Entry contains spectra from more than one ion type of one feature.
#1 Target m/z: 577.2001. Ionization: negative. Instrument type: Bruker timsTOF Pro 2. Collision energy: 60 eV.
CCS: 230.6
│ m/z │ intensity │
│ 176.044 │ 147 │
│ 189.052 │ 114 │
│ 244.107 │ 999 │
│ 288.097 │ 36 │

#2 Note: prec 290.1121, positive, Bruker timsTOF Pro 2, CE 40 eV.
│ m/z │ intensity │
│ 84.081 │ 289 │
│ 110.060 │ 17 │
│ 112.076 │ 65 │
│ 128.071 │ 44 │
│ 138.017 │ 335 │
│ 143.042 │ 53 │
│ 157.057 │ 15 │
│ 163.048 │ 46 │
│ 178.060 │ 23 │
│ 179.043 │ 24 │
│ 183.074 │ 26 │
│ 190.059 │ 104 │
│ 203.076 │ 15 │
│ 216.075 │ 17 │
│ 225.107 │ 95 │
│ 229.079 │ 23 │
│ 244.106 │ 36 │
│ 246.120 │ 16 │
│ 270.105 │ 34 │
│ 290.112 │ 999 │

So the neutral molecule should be 289.1037 from 577.2001 as [2M-H]-; 289.1048 from 290.1121 as [M+H]+.
FORMULA: C12H14F3N3O2
FRAGMENTS: from the [2M-H]- precursor, 244.107 C11H13F3N3-; 176.044 C6H5F3N3-
SMILES: c1(C(F)(F)F)cc(N2CCCC(C(=O)O)C2)nc(C)n1
